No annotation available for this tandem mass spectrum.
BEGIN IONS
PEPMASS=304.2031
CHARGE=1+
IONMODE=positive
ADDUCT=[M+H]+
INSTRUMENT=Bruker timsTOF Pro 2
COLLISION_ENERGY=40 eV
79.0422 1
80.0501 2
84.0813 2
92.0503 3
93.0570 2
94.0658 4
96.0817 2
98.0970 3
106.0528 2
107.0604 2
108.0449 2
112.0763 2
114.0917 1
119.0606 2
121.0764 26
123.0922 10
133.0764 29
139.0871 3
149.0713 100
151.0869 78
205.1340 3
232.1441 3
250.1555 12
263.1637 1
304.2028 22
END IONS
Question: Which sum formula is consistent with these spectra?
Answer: C17H25N3O2
Question: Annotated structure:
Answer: CN(C)c1ccncc1C(=O)N1CCCC(OCC2CC2)C1
